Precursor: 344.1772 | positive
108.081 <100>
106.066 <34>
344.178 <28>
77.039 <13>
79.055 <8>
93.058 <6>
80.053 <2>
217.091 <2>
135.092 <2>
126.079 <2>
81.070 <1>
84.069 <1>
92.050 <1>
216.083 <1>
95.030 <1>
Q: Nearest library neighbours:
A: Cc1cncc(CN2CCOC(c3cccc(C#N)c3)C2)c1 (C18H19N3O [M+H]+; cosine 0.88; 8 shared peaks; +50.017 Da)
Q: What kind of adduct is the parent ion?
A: [M+H]+
Q: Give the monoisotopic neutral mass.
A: 343.1696
Q: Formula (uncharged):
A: C19H22FN3O2
Q: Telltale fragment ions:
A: 77.039 = phenyl
Q: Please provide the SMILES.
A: Cc1cncc(CN2CCN(C(=O)COc3ccc(F)cc3)CC2)c1
Q: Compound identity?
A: 2-(4-fluorophenoxy)-1-{4-[(5-methylpyridin-3-yl)methyl]piperazin-1-yl}ethan-1-one
Q: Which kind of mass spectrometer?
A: Bruker timsTOF Pro 2
Q: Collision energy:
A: 20/40/60 eV combined
Q: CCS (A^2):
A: 182.6
